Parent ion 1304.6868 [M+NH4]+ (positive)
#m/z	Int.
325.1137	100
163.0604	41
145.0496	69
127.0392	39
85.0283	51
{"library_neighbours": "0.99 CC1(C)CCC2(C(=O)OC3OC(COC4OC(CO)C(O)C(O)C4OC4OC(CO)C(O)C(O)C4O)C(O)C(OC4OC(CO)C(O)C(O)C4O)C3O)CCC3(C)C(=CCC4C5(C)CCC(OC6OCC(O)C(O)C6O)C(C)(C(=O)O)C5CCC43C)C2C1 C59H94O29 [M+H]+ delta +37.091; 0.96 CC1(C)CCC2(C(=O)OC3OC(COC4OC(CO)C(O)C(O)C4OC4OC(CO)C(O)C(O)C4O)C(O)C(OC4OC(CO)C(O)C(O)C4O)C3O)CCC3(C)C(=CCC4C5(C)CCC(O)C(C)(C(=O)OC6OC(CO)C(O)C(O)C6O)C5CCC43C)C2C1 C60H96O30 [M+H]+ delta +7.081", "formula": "C60H102O29", "precursor_ion": "C60H106NO29+", "fragments": "325.1137 C12H21O10+, 145.0496 C6H9O4+, 85.0283 C4H5O2+", "np_class": "Terpenoids; Triterpenoids", "smiles": "CC(CCC(OC1OC(COC2OC(CO)C(O)C(O)C2O)C(O)C(O)C1OC1OC(CO)C(O)C(O)C1O)C(C)(C)O)C1CCC2(C)C3CC=C4C(CCC(OC5OC(COC6OC(CO)C(O)C(O)C6O)C(O)C(O)C5O)C4(C)C)C3(C)C(O)CC12C", "name": "Mogroside V", "reported_from": "Siraitia grosvenorii, Siraitia siamensis", "instrument": "Orbitrap ID-X", "collision_energy": "stepped or merged NCE 15/20/60"}
